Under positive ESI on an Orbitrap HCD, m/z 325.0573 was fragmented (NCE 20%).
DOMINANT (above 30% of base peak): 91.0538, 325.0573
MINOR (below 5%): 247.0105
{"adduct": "[M+H]+", "candidate_formulas": "C16H12N4S2 (-1.0 ppm), C10H11F3N4O3S (-1.1 ppm), C13H16ClF2O3P (+2.0 ppm), C13H10F2N4O2S (+2.4 ppm); 45 CHNOPSFCl formulas within 5 ppm", "formula": "C16H12N4S2", "diagnostic_ions": "91.0538 = benzyl/tropylium", "groups": "benzene ring; thiazole", "smiles": "c1ccc(CNc2nc(-c3ccc4nsnc4c3)cs2)cc1"}
